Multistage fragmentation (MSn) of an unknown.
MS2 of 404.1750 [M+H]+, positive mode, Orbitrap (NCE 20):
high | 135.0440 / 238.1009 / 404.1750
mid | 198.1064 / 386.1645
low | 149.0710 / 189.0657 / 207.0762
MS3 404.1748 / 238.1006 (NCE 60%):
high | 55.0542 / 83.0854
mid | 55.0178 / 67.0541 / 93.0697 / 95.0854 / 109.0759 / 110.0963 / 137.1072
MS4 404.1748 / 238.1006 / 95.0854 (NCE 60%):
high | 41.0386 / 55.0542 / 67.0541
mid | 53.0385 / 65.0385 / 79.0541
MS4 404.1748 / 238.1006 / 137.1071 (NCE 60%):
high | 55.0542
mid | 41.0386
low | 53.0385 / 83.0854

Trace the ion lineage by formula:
C19H26N5O3S+, minus C8H10N2O2 gives C11H16N3OS+
Q: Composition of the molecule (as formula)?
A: C19H25N5O3S
Q: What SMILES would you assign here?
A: O=C(CSc1nnc(C2CCCCC2)n1C)NNC(=O)c1ccc(OC)cc1
